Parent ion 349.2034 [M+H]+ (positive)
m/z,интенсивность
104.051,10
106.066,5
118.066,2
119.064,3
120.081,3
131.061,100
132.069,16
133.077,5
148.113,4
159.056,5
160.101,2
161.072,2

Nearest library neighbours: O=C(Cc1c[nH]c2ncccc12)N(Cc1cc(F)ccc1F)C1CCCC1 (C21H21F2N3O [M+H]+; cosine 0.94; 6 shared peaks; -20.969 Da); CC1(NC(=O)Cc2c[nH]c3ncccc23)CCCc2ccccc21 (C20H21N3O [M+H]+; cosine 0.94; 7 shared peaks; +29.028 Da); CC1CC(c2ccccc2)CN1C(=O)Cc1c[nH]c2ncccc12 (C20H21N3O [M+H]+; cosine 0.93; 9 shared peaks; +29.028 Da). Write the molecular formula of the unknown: C21H24N4O. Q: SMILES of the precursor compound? CCC1CN(c2ccccc2)CCN1C(=O)Cc1c[nH]c2ncccc12. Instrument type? Bruker timsTOF Pro 2. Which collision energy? 60 eV. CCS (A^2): 179.2.
